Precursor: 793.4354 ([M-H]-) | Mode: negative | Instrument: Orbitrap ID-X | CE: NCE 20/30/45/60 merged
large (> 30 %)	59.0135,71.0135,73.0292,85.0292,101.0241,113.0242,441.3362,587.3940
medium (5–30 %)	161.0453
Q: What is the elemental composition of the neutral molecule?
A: C42H66O14
Q: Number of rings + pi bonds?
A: 10
Q: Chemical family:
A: Terpene glycosides
Q: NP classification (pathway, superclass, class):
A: Terpenoids / Triterpenoids
Q: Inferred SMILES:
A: CC1CCC2(C(=O)O)CCC3(C(=O)O)C(=CCC4C5(C)CCC(OC6OC(C)C(O)C(OC7OC(CO)C(O)C(O)C7O)C6O)C(C)(C)C5CCC43C)C2C1C
Q: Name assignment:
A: Quinovic acid glycoside 2
